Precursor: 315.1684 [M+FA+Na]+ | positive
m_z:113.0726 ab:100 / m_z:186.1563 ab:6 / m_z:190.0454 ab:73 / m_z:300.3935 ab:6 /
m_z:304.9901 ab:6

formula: C15H22N2O
smiles: Cc1cccc(C2CCCCN2C(=O)CN)c1C
instrument: Bruker timsTOF Pro 2
collision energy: 40 eV
ccs: 249.3
